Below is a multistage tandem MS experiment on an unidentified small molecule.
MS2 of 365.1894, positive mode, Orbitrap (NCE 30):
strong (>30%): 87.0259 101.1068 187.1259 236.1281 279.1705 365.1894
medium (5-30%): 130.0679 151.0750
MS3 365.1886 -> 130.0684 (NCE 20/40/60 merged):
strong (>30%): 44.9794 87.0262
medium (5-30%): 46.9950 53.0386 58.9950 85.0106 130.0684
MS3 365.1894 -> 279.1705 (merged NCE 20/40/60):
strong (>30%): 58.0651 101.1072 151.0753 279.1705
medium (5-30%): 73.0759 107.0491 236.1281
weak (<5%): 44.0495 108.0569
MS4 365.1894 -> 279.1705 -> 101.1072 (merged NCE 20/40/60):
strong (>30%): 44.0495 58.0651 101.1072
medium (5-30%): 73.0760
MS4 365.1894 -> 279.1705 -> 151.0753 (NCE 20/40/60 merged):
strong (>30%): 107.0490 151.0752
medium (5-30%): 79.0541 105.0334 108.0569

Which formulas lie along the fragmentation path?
C19H29N2O3S+ -(C13H17NO3)-> C6H12NS+
C19H29N2O3S+ -(C4H6S)-> C15H23N2O3+ -(C10H10O3)-> C5H13N2+
C19H29N2O3S+ -(C4H6S)-> C15H23N2O3+ -(C6H12N2O)-> C9H11O2+
1. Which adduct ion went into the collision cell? [M+H]+
2. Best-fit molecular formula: C19H28N2O3S
3. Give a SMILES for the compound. COc1ccc(CC(=O)N2CCCN(C3CCSC3)CC2)cc1OC
